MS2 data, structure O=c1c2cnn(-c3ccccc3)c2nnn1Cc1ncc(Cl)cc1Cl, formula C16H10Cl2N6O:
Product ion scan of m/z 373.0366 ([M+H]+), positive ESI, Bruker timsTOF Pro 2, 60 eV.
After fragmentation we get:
**above 30% of base peak** 77.039,123.995,125.003,159.972
**5-30%** 72.984,89.039,90.035,96.984,113.039,114.035,116.050,132.961,141.045,171.056
**below 5%** 143.061
Ion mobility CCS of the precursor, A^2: 183.8
